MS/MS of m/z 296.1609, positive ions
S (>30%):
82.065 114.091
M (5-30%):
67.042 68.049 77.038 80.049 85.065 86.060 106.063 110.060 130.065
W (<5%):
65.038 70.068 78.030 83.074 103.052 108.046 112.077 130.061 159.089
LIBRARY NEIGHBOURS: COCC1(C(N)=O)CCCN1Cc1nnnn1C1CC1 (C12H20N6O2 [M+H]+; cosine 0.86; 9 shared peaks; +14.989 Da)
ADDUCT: [M+H]+
FORMULA: C14H21N3O4
SMILES: n1oc(C)c(CC(=O)N2CCCC2(COC)C(N)=O)c1C
NAME: 1-[2-(3,5-dimethyl-1,2-oxazol-4-yl)acetyl]-2-(methoxymethyl)pyrrolidine-2-carboxamide
INSTRUMENT: Bruker timsTOF Pro 2
COLLISION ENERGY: 60 eV
CCS: 166.4
